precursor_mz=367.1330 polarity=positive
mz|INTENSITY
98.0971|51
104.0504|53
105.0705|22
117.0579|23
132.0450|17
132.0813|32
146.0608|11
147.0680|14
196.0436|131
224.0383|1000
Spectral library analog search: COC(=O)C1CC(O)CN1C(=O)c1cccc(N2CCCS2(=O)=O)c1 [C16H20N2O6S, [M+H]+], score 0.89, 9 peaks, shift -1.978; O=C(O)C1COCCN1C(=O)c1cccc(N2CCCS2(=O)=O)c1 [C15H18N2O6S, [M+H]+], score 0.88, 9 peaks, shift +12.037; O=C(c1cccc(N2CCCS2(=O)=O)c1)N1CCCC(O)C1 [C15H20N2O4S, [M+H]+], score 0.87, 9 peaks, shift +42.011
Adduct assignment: [M+H]+
Write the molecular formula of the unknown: C17H22N2O5S
Major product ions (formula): 224.0383 C10H10NO3S+, 196.0436 C9H10NO2S+, 132.0813 C9H10N+, 104.0504 C7H6N+, 98.0971 C6H12N+
SMILES: c1(N2CCCS2(=O)=O)cccc(C(=O)NC2(C(=O)O)CCCCC2)c1
Instrument: Bruker timsTOF Pro 2
CE: 40 eV
CCS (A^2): 179.1
